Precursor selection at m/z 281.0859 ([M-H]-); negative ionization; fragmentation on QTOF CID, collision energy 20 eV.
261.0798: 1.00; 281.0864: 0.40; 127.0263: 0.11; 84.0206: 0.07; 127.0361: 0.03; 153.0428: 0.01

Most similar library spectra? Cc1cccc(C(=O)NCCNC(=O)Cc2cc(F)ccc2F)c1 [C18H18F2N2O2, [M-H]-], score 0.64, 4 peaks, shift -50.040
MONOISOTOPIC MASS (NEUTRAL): 282.0928
Assigned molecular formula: C12H12F2N4O2
How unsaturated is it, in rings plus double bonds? 8
Q: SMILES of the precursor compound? CC(Cc1c(F)cccc1F)NC(=O)c1nc(=O)[nH][nH]1
